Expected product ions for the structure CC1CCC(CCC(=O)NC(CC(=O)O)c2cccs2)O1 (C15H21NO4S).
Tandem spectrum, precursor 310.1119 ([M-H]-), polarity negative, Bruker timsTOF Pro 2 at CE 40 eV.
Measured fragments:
strong (>30%): 109.0118 [C6H5S-] 112.0765 [C6H10NO-] 156.1025 [C8H14NO2-] 170.0276 [C7H8NO2S-]
medium (5-30%): 82.0299 [C4H4NO-] 82.9974 [C4H3S-] 126.0376 [C6H8NS-] 139.0753 [C8H11O2-]
weak (<5%): 100.0410 [C4H6NO2-] 110.0617 [C6H8NO-] 138.0923 [C8H12NO-] 153.0011 [C7H5O2S-]
